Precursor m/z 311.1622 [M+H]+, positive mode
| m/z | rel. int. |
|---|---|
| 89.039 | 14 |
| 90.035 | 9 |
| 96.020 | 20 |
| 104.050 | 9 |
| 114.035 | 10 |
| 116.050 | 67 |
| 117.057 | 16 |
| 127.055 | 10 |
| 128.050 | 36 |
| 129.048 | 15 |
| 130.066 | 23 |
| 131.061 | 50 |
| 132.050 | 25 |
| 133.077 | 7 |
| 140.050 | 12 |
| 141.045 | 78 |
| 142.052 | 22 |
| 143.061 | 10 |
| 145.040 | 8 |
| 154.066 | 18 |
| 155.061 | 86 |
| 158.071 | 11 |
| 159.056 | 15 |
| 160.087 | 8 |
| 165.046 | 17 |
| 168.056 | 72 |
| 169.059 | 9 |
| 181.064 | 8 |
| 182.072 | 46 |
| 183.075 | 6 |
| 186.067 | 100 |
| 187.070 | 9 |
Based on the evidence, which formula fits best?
C16H18N6O
Rings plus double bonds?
11
List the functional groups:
amide, benzene ring, pyrazole
SMILES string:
CC(C)(C)n1cnc(C(=O)Nc2ccccc2-c2cc[nH]n2)n1
Which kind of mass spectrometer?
Bruker timsTOF Pro 2
CE:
60 eV
CCS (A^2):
176.6
